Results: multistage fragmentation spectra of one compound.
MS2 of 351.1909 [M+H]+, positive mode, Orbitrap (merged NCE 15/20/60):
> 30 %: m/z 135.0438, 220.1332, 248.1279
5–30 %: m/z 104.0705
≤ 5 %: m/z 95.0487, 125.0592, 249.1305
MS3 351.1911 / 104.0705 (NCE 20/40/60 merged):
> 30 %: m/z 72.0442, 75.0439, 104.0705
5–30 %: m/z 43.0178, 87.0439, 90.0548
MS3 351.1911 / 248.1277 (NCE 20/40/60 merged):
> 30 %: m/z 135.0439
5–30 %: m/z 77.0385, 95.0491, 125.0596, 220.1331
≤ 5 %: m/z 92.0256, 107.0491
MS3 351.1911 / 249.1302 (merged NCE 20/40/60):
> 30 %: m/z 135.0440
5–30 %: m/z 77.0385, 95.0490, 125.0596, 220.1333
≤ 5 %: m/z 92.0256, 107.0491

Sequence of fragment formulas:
C18H27N2O5+, minus C14H17NO3 gives C4H10NO2+
C18H27N2O5+, minus C4H9NO2 gives C14H18NO3+
Formula	C18H26N2O5
Smiles	COC(=O)CCNC(=O)C(CC(C)C)NC(=O)c1ccc(OC)cc1
